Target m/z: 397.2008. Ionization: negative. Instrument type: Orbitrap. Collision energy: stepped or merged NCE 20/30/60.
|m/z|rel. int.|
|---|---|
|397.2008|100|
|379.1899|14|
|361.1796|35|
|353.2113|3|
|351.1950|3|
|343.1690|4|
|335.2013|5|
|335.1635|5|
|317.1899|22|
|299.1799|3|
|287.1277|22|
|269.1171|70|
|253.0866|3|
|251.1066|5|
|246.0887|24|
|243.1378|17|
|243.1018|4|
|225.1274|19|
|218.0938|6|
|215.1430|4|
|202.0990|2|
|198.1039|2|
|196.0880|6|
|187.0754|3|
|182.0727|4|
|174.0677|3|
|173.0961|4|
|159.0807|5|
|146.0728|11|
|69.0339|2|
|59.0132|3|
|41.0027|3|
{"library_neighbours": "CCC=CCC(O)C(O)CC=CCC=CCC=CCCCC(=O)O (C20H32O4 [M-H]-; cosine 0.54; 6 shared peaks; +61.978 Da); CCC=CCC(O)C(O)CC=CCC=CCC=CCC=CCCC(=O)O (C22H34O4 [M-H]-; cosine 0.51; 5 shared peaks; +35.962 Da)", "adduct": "[M-H]-", "candidate_formulas": "C17H27FN6O4 (+0.7 ppm), C24H30O5 (-3.1 ppm), C16H31FN2O8 (+4.1 ppm); 38 CHNOPSFCl formulas within 5 ppm", "formula": "C24H30O5", "precursor_ion": "C24H29O5-", "fragments": "379.1899 C24H27O4-; 361.1796 C24H25O3-; 317.1899 C23H25O-; 287.1277 C17H19O4-; 269.1171 C17H17O3-; 246.0887 C14H14O4-; 243.1378 C16H19O2-; 225.1274 C16H17O-", "class": "Fatty Acyls / Fatty alcohols", "smiles": "CC#CCC(C)C(O)C=CC1C(O)CC2Oc3c(CCCC(=O)O)cccc3C21", "name": "beraprost"}
